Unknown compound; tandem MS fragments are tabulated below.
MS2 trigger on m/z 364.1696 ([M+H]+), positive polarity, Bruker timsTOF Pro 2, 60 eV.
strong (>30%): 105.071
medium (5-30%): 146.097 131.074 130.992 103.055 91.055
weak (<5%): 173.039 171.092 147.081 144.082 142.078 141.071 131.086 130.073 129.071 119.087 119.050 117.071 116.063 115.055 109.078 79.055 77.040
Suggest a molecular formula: C18H25N3O3S
Functional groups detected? sulfonamide; benzene ring; imidazole
Translate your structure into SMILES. Cc1ccc(C2OCCCC2NS(=O)(=O)c2cn(C(C)C)cn2)cc1
